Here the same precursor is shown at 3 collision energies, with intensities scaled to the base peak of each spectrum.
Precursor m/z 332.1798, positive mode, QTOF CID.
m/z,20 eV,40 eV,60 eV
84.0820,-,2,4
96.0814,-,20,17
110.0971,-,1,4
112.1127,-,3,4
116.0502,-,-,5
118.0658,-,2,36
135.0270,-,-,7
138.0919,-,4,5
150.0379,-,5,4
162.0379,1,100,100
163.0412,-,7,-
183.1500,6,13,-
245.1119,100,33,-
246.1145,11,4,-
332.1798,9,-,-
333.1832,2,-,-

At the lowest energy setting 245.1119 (C14H17N2S+) is the base peak; at the highest, 162.0379 (C9H8NS+) is.
Adduct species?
[M+H]+
Proposed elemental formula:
C18H25N3OS
Report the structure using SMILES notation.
CCNC(=O)CC1CCCCN1Cc1nc2cc(C)ccc2s1
Compound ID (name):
N-ethyl-2-{1-[(5-methyl-1,3-benzothiazol-2-yl)methyl]piperidin-2-yl}acetamide
